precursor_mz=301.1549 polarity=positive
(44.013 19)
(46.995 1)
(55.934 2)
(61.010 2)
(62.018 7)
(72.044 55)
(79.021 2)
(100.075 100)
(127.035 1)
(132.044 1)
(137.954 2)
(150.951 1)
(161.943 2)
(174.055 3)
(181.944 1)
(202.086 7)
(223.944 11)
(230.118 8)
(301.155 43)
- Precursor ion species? [M+H]+
- Anyone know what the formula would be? C17H20N2O3
- Give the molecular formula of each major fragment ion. 202.086 C12H12NO2+; 100.075 C5H10NO+; 72.044 C3H6NO+
- How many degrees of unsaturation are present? 9
- functional_groups: carbamate, benzene ring, pyridine
- Best-matching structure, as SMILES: CCN(CC)C(=O)Oc1cc(=O)n2c3c(cccc13)CCC2
- MS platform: Orbitrap ID-X, MSn scans merged into one pseudo-MS2
- Which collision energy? NCE 20/30/40/60 merged
